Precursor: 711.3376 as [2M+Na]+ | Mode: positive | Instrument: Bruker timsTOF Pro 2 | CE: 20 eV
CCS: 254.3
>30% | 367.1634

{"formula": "C19H24N2O4", "fragments": "367.1634 C19H24N2NaO4+"}
